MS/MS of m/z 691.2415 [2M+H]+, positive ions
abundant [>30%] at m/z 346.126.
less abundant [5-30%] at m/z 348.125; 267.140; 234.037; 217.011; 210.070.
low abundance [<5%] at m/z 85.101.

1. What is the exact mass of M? 345.1181
2. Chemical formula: C14H23N3O3S2
3. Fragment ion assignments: 346.126 C14H24N3O3S2+, 234.037 C7H12N3O2S2+, 210.070 C9H12N3OS+, 85.101 C6H13+
4. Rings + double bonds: 5
5. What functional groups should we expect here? amide; sulfonamide; thiazole
6. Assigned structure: CC(C)(C)C(C)C(=O)N1CCc2nc(NS(C)(=O)=O)sc2C1
7. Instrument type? Bruker timsTOF Pro 2
8. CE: 20/40/60 eV combined
9. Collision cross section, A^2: 248.4
